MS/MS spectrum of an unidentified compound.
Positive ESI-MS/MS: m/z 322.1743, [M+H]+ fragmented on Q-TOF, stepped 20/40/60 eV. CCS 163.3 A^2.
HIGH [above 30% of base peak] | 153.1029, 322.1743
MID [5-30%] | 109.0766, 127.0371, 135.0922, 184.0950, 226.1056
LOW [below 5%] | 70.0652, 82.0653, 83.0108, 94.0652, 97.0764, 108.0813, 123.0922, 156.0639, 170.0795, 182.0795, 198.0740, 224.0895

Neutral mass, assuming [M+H]+: 322.1743 - 1.0073 = 321.1670 Da.
Mass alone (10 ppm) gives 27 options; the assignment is C14H22F3N3O2, error +1.9 ppm, RDBE 4.
Which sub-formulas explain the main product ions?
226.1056 C9H15F3NO2+, loss of C5H8N2
184.0950 C7H13F3NO+, loss of C7H10N2O
135.0922 C8H11N2+, loss of C6H12F3NO2
127.0371 C4H6F3O+, loss of C10H17N3O
109.0766 C6H9N2+, loss of C8H14F3NO2
Candidate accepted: Cc1cc(C)n(CC2CN(CCOCC(F)(F)F)CCO2)n1, C14H22F3N3O2.
